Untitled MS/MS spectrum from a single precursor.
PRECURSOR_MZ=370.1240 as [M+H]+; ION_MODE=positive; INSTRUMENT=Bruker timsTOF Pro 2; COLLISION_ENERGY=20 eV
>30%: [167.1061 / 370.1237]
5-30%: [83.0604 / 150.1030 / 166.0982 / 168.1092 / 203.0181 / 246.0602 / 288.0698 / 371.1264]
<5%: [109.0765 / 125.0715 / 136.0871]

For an [M+H]+ ion, the uncharged species has mass 370.1240 - 1.0073 = 369.1167 Da.
102 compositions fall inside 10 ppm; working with C16H20FN3O4S (+2.4 ppm; RDBE 8).
Working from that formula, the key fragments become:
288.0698 C12H15FNO4S+, loss of C4H6N2
246.0602 C10H13FNO3S+, loss of C6H8N2O
203.0181 C8H8FO3S+, loss of C8H13N3O
150.1030 C8H12N3+, loss of C8H9FO4S
83.0604 C4H7N2+, loss of C12H14FNO4S
These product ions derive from COc1ccc(S(=O)(=O)N2CCOC(c3cnn(C)c3)C2)c(C)c1F, molecular formula C16H20FN3O4S.
